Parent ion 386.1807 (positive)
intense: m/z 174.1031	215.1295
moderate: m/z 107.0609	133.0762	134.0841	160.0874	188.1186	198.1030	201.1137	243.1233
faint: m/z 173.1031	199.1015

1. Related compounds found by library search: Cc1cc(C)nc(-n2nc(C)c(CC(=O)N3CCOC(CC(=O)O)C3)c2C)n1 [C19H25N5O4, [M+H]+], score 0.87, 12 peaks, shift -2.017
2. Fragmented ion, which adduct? [M+H]+
3. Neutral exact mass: 385.1726
4. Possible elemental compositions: C18H27NO8 (-0.6 ppm), C9H24ClF4N9O (+1.5 ppm), C17H22F3N5O2 (+2.2 ppm), C16H32FNO4S2 (-5.9 ppm); 74 CHNOPSFCl formulas within 10 ppm
5. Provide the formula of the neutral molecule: C17H22F3N5O2
6. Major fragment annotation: 215.1295 C12H15N4+; 201.1137 C11H13N4+; 198.1030 C12H12N3+; 160.0874 C9H10N3+; 107.0609 C6H7N2+
7. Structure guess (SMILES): Cc1cc(C)nc(-n2nc(C)c(CC(=O)N(CCO)CC(F)(F)F)c2C)n1
8. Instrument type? Bruker timsTOF Pro 2
9. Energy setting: 60 eV
10. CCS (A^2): 191.4
